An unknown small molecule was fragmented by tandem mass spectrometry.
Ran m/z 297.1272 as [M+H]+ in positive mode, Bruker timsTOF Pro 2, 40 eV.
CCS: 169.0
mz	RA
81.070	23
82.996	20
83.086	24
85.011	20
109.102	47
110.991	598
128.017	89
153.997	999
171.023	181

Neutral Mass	296.1195
Formula	C14H20N2O3S
Groups	amide, thiophene
Name	N2-[1-(oxan-4-yl)propyl]thiophene-2,5-dicarboxamide
Smiles	CCC(NC(=O)c1ccc(C(N)=O)s1)C1CCOCC1
